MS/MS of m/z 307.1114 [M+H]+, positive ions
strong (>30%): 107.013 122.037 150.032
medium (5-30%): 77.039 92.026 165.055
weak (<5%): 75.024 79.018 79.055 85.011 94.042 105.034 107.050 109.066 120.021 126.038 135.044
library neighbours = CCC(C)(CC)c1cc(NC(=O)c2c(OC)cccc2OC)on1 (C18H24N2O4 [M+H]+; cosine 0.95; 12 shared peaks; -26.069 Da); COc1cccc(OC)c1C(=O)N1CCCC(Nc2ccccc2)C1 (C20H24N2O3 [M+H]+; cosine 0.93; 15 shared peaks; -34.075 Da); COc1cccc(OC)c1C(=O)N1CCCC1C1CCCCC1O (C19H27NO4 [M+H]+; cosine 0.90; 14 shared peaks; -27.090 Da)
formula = C15H18N2O3S
fragments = 165.055 C9H9O3+, 150.032 C8H6O3+, 122.037 C7H6O2+
rdbe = 8
smiles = COc1cccc(OC)c1C(=O)NC(C)c1csc(C)n1
instrument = Bruker timsTOF Pro 2
collision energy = 60 eV
ccs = 168.8
